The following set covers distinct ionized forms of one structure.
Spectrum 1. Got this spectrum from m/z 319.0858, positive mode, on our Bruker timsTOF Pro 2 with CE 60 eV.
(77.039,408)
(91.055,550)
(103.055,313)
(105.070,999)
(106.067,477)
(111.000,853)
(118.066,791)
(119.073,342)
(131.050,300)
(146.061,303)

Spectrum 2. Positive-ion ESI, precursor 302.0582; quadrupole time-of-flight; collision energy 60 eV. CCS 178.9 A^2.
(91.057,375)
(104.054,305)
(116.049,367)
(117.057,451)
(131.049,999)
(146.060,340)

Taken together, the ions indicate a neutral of 318.0785 from 319.0858 as [M+H]+; 318.0775 from 302.0582 as [M+H-NH3]+.
1. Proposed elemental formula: C16H15ClN2O3
2. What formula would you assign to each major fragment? from the [M+H]+ precursor, 118.066 C8H8N+; 111.000 C6H4Cl+; 106.067 C7H8N+; 91.055 C7H7+; 77.039 C6H5+
3. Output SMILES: NC(=O)Cc1ccc(NC(=O)COc2ccc(Cl)cc2)cc1
4. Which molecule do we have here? N-[4-(carbamoylmethyl)phenyl]-2-(4-chlorophenoxy)acetamide
